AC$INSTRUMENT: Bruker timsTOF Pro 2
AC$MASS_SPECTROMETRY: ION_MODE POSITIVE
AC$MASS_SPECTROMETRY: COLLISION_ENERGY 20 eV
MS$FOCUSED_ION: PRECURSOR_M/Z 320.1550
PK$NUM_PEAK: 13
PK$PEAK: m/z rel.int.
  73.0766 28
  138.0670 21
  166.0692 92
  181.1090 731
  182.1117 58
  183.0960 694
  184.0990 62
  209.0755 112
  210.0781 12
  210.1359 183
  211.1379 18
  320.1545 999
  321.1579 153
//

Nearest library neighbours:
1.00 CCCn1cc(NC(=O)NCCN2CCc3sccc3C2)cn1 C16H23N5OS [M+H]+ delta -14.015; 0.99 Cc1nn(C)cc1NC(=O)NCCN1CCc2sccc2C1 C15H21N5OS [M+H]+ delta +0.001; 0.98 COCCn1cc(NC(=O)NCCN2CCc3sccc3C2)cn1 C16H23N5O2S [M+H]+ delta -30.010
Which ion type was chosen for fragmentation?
[M+H]+
So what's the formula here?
C15H21N5OS
Precursor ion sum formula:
C15H22N5OS+
Assign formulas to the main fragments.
210.1359 C9H16N5O+; 209.0755 C10H13N2OS+; 183.0960 C9H15N2S+; 181.1090 C8H13N4O+; 166.0692 C9H12NS+
Unsaturation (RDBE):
8
What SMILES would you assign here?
CCn1cc(NC(=O)NCCN2CCc3sccc3C2)cn1
